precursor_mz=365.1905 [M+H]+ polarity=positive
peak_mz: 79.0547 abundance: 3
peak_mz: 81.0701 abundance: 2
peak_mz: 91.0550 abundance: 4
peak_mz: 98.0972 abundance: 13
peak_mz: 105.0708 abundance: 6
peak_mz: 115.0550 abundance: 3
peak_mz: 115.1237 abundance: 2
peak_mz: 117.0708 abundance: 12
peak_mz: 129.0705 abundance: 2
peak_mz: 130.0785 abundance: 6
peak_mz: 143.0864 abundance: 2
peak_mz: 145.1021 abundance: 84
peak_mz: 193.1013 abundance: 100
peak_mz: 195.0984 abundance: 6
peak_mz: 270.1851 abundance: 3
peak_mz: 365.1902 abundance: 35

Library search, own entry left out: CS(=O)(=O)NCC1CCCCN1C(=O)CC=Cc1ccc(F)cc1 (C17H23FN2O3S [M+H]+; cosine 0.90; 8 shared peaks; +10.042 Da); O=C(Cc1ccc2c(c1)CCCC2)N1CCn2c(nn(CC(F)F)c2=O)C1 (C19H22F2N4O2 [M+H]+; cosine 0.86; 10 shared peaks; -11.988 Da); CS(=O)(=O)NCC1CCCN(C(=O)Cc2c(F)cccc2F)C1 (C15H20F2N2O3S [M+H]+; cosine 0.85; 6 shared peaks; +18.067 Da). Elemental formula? C19H28N2O3S. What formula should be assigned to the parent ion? C19H29N2O3S+. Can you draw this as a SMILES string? CS(=O)(=O)NCC1CCCCN1C(=O)Cc1ccc2c(c1)CCCC2. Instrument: Bruker timsTOF Pro 2. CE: 20/40/60 eV combined. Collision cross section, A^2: 188.6.
